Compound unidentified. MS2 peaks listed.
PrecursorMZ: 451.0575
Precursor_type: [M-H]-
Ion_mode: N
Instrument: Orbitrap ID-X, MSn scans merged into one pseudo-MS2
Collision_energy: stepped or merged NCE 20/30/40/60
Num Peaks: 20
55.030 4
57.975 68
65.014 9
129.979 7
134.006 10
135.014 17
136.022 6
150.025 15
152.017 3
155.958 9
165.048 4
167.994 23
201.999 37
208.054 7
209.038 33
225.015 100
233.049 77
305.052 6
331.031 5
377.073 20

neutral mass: 452.0647
precursor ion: C18H19N4O4S3-
fragments: 225.015 C9H9N2OS2-, 209.038 C9H9N2O2S-, 155.958 C5H2NOS2-, 150.025 C7H6N2S-, 57.975 CNS-
formula: C18H20N4O4S3
rdbe: 11
groups: ester, amide, thioether, thiophene, thiazole, pyrimidine
smiles: CCOC(=O)Cc1csc(NC(=O)CSc2nc3sc(C)c(C)c3c(=O)n2C)n1
